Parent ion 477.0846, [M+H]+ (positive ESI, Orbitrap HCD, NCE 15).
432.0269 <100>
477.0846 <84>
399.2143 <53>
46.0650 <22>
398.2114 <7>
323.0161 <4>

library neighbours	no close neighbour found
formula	C22H25BrN2O3S
precursor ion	C22H26BrN2O3S+
class	Indolecarboxylic acids and derivatives
name	Arbidol
smiles	c1(C(=O)OCC)c(CSc2ccccc2)n(C)c2cc(Br)c(O)c(CN(C)C)c12
